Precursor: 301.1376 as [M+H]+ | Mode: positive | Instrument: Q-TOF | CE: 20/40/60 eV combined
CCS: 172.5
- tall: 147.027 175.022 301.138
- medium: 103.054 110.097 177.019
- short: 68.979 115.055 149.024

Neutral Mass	300.1296
Fragments	175.022 C10H7OS+; 147.027 C9H7S+; 110.097 C7H12N+
Formula	C17H20N2OS
Smiles	Cc1c(C(=O)NC2CCN(C3CC3)C2)sc2ccccc12
